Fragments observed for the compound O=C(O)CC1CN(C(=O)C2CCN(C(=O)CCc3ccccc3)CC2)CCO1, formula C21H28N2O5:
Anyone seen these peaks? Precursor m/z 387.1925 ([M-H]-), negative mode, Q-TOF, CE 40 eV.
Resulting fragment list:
[128.0723:100% <C6H10NO2->, 148.0766:7% <C9H10NO->, 171.1135:2% <C8H15N2O2->, 216.1403:23% <C14H18NO->, 260.1299:86% <C15H18NO3->]
Ion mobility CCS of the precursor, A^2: 194.6
